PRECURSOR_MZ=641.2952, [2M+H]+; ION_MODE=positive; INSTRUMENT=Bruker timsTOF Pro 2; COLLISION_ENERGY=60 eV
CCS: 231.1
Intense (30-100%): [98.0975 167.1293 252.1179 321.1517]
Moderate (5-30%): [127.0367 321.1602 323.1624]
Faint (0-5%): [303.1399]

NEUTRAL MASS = 320.1449
FORMULA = C16H18F2N4O
FRAGMENTS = 321.1517 C16H19F2N4O+, 167.1293 C8H15N4+, 98.0975 C6H12N+
SMILES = O=C(Cc1c(F)cccc1F)N1CCCC(Cn2cncn2)C1
